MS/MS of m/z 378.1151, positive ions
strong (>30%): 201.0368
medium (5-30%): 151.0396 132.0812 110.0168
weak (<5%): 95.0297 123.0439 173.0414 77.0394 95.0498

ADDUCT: [M+H]+
FORMULA: C19H17F2NO5
PRECURSOR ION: C19H18F2NO5+
FRAGMENTS: 201.0368 C9H7F2O3+; 132.0812 C9H10N+
GROUPS: carboxylic acid, amide, methoxy, benzene ring
SMILES: COc1ccc(C(=O)NC2(C(=O)O)Cc3ccccc3C2)cc1OC(F)F
INSTRUMENT: Bruker timsTOF Pro 2
COLLISION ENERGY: 20/40/60 eV combined
CCS: 183.5
